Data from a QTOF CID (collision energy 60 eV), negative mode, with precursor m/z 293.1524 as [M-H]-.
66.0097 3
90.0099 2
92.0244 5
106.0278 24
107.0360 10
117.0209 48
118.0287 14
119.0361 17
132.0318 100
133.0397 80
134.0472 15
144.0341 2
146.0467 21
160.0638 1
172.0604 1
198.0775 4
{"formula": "C16H18N6", "fragments": "146.0467 C6H4N5-, 133.0397 C5H3N5-, 132.0318 C5H2N5-, 119.0361 C5H3N4-, 117.0209 C5HN4-", "groups": "aniline nitrogen; benzene ring; pyrrolidine; imidazole; pyrimidine", "name": "N-[(1-phenylpyrrolidin-3-yl)methyl]-7H-purin-6-amine", "smiles": "c12ncnc(NCC3CCN(c4ccccc4)C3)c1[nH]cn2"}
